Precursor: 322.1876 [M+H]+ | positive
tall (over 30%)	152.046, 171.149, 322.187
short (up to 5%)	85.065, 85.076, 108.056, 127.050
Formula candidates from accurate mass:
C15H23N5O3 (+0.7 ppm), C10H23F4N5O2 (+4.8 ppm), C14H28ClN3O3 (-5.0 ppm); 16 CHNOPSFCl formulas within 10 ppm
Which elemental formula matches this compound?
C15H23N5O3
The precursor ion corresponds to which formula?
C15H24N5O3+
Can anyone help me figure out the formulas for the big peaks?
171.149 C9H19N2O+; 152.046 C6H6N3O2+
Which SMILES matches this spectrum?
COc1nccc(NC(=O)N2CCN(C(=O)C(C)(C)C)CC2)n1
Instrument:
Bruker timsTOF Pro 2
CE:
20 eV
Collision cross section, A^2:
178.9
